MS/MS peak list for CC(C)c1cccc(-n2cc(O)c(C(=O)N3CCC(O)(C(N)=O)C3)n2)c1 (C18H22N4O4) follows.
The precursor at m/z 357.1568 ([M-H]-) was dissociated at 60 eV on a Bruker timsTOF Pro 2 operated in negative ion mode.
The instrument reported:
102.0354 (63), 119.0486 (93), 155.0464 (94) (C6H7N2O3-), 157.0540 (87), 159.0940 (73) (C10H11N2-), 173.0837 (100), 176.0439 (58), 201.1027 (52) (C12H13N2O-)
